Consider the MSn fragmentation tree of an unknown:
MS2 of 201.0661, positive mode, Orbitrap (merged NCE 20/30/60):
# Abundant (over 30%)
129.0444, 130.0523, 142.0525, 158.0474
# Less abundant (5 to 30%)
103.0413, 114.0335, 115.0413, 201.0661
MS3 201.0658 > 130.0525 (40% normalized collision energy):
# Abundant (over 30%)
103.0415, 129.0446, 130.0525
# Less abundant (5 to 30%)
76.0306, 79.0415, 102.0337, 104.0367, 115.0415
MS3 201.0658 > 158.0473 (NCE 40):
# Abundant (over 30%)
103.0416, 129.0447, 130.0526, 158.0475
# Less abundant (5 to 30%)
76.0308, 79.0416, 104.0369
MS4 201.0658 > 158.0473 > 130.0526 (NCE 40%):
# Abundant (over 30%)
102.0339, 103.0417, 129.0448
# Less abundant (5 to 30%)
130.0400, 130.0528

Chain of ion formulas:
C11H9N2O2+ -(C3H3O2)-> C8H6N2+
C11H9N2O2+ -(C2H3O)-> C9H6N2O+ -(CO)-> C8H6N2+
1. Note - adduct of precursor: [M+H-H2O]+
2. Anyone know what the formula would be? C11H10N2O3
3. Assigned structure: COc1ccc(-n2ccc(C(=O)O)n2)cc1
